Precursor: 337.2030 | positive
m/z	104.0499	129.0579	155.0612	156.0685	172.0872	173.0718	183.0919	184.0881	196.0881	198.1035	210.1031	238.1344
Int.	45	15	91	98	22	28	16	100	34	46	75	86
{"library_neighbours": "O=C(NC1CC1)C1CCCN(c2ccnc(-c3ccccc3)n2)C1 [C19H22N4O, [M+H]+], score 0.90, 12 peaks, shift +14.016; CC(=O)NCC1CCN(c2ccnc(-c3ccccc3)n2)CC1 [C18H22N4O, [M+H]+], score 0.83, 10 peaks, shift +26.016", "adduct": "[M+H]+", "formula": "C20H24N4O", "rdbe": "11", "smiles": "O=C(NCC1CC1)C1CCCN(c2ccnc(-c3ccccc3)n2)C1", "instrument": "Bruker timsTOF Pro 2", "collision_energy": "60 eV", "ccs": "188.1"}
